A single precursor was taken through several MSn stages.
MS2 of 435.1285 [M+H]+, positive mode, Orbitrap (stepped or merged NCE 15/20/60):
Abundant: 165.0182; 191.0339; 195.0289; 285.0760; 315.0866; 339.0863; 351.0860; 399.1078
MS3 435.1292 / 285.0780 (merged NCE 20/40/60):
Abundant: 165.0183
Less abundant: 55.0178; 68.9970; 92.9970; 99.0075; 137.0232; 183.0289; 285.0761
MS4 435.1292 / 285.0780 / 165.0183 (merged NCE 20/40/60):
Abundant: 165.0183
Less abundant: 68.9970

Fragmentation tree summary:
C21H23O10+, minus C5H10O5 gives C16H13O5+, minus C8H8O gives C8H5O4+
Q: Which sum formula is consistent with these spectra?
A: C21H22O10
Q: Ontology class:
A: Flavonoid glycosides
Q: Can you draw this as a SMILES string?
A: O=C1CC(c2ccc(O)cc2)Oc2cc(O)c(C3OC(CO)C(O)C(O)C3O)c(O)c21
Q: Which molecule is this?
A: Naringenin-6-C-glucoside
